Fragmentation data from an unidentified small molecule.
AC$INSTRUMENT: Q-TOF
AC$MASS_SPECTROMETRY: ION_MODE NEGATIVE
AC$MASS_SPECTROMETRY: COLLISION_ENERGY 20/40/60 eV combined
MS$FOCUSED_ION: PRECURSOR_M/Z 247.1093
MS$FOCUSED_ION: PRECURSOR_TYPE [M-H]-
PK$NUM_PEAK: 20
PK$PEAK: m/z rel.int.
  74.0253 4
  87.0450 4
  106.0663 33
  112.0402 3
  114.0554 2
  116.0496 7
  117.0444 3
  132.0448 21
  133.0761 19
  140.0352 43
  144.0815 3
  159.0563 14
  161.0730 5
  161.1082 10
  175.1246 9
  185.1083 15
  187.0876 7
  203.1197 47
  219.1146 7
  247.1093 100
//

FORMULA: C13H16N2O3
SMILES: c1cccc2c1NC(=O)CN(C(CC)C(=O)O)C2
